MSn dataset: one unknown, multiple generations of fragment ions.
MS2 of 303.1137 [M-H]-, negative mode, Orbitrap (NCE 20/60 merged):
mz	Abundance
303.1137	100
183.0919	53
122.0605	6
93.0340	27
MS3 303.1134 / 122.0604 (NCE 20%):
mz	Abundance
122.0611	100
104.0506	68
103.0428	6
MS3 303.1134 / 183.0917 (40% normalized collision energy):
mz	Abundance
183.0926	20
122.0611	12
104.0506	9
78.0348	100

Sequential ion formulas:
C19H15N2O2-, minus C12H7NO gives C7H8NO-
C19H15N2O2-, minus C7H4O2 gives C12H11N2-
1. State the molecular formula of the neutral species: C19H16N2O2
2. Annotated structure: c1ccc(O)c(C(=O)Nc2ccc(Cc3ccncc3)cc2)c1
